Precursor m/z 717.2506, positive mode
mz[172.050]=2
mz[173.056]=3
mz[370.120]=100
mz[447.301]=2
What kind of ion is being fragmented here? [2M+Na]+
Based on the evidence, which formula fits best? C17H21N3O3S
Which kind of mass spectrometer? Bruker timsTOF Pro 2
CE: stepped 20/40/60 eV
Collision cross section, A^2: 274.7
